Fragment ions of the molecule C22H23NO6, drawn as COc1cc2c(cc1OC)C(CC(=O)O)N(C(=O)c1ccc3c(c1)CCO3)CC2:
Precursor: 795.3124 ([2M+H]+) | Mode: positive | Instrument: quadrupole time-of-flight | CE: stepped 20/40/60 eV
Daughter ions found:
147.045 (41) 192.100 (6) 216.103 (12) 234.114 (6) 340.153 (4) 398.160 (100)
